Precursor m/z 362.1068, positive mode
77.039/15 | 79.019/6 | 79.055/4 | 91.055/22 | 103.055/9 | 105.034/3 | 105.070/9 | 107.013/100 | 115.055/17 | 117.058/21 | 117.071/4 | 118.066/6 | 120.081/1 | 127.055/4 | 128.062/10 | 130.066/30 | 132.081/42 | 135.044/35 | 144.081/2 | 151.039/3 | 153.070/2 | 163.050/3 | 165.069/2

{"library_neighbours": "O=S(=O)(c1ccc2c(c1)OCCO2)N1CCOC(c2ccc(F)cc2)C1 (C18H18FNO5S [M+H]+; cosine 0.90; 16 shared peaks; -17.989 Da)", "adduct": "[M+H]+", "candidate_formulas": "C18H19NO5S (+3.1 ppm), C10H16ClN9O4 (-5.1 ppm), C13H23ClF2NO4P (-7.2 ppm); 95 CHNOPSFCl formulas within 10 ppm", "formula": "C18H19NO5S", "fragments": "135.044 C8H7O2+, 132.081 C9H10N+, 130.066 C9H8N+, 117.058 C8H7N+, 115.055 C9H7+, 107.013 C6H3O2+, 91.055 C7H7+, 77.039 C6H5+", "smiles": "O=S(=O)(c1ccc2c(c1)OCCO2)N1CCOC(c2ccccc2)C1", "instrument": "Bruker timsTOF Pro 2", "collision_energy": "60 eV", "ccs": "183.1"}
